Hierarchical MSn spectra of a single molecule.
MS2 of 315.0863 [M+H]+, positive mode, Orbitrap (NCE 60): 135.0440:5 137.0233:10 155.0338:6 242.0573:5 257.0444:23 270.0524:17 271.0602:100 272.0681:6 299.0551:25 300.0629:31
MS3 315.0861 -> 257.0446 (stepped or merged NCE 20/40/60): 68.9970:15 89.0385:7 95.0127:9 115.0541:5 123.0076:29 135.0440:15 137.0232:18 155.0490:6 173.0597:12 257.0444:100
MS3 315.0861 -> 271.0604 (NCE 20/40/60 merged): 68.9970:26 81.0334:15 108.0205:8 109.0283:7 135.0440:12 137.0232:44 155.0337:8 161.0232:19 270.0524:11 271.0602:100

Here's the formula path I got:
C17H15O6+ -(C3H6O)-> C14H9O5+
C17H15O6+ -(C2H4O)-> C15H11O5+
{"formula": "C17H14O6", "class": "Flavonoids", "name": "5,7-Dimethoxyluteolin", "smiles": "COc1cc(OC)c2c(=O)cc(-c3ccc(O)c(O)c3)oc2c1"}
